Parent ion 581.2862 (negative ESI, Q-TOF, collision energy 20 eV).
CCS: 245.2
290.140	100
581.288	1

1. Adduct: [2M-H]-
2. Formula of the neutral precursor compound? C16H21NO4
3. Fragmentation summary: 290.140 C16H20NO4-
